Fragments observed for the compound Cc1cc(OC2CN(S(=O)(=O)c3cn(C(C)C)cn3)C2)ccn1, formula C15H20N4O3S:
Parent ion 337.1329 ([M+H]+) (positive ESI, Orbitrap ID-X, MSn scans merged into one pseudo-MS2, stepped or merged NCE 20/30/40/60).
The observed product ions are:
#mz	Height [%]
337.133	49.2
228.080	100.0
191.048	79.2
186.033	21.5
149.001	92.8
123.091	31.3
81.045	35.8
70.065	27.2
